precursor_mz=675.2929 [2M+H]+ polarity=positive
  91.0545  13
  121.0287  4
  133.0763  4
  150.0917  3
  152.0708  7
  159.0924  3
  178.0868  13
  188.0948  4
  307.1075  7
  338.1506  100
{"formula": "C19H19N3O3", "fragments": "338.1506 C19H20N3O3+; 178.0868 C10H12NO2+; 91.0545 C7H7+", "diagnostic_ions": "91.0545 = benzyl/tropylium", "smiles": "CNC(=O)c1ccc(OC(C)c2nc(Cc3ccccc3)no2)cc1", "instrument": "Bruker timsTOF Pro 2", "collision_energy": "20/40/60 eV combined", "ccs": "242.1"}
